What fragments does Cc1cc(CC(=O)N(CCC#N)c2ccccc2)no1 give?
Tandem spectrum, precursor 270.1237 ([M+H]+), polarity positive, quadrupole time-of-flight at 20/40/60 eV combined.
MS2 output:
[270.124=14|252.113=4|229.097=3|199.087=7|173.071=12|147.092=33|146.061=2|124.040=65|114.055=3|106.065=30|105.058=4|104.050=2|96.045=100|93.058=9|77.039=4]
Ion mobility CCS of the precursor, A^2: 160.5
